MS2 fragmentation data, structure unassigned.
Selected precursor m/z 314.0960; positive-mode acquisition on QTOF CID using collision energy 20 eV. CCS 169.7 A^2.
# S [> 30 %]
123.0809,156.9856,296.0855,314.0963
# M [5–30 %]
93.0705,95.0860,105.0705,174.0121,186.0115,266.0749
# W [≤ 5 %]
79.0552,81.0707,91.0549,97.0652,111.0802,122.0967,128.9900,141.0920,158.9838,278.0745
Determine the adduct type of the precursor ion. [M+H]+
Exact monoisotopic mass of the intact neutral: 313.0881
What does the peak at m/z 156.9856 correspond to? C7H3ClFO+
Top-ranked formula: C15H17ClFNO3
Annotated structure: C1C(O)C2(CCOCC2)C1NC(=O)c1ccc(Cl)c(F)c1
Common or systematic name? 4-chloro-3-fluoro-N-[(1R,3R)-3-hydroxy-7-oxaspiro[3.5]nonan-1-yl]benzamide
